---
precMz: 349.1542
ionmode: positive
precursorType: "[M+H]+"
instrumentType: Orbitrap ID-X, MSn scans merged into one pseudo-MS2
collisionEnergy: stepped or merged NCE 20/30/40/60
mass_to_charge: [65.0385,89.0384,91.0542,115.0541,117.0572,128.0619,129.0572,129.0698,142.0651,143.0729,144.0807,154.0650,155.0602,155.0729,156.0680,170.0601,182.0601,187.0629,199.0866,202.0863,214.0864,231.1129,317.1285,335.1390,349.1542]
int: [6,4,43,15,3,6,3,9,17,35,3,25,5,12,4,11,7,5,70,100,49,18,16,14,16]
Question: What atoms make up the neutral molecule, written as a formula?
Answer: C21H20N2O3
Question: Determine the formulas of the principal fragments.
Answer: 214.0864 C13H12NO2+; 202.0863 C12H12NO2+; 199.0866 C12H11N2O+
Question: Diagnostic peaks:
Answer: 91.0542 = benzyl/tropylium
Question: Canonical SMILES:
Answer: c1(CC(=O)N2CCc3c([nH]c4ccc(C(=O)OC)cc34)C2)ccccc1
